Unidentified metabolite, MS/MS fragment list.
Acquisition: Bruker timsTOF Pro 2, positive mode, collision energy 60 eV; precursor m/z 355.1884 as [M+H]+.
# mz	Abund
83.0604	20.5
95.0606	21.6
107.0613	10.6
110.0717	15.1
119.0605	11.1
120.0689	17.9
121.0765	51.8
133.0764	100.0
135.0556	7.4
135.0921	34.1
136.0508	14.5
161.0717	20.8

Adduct [M+H]+ -> M = 355.1884 - 1.0073 = 354.1811 Da
Of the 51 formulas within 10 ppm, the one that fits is C18H22N6O2 (+2.0 ppm, RDBE 11).
Fragments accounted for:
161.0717 C9H9N2O+, loss of C9H14N4O
135.0921 C8H11N2+, loss of C10H12N4O2
133.0764 C8H9N2+, loss of C10H14N4O2
121.0765 C7H9N2+, loss of C11H14N4O2
120.0689 C7H8N2+, loss of C11H15N4O2
95.0606 C5H7N2+, loss of C13H16N4O2
83.0604 C4H7N2+, loss of C14H16N4O2
Substructure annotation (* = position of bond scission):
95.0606 *c1cnc(C)nc1
83.0604 *c1nccn1C
With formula C18H22N6O2, the structure that explains the spectrum is Cc1ncc(NC(=O)C2CCC(=O)N(C3CC3)C2c2nccn2C)cn1.
